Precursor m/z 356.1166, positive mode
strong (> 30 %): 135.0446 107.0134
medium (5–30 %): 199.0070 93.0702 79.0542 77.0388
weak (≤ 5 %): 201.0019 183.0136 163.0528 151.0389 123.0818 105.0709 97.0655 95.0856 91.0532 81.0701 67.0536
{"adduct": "[M+H]+", "formula": "C16H21NO6S", "groups": "alcohol; sulfonamide; benzene ring", "smiles": "O=S(=O)(NC1CC(O)C12CCOCC2)c1cccc2c1OCCO2", "name": "N-[(1R,3R)-3-hydroxy-7-oxaspiro[3.5]nonan-1-yl]-2,3-dihydro-1,4-benzodioxine-5-sulfonamide", "instrument": "Bruker timsTOF Pro 2", "collision_energy": "40 eV", "ccs": "175.5"}
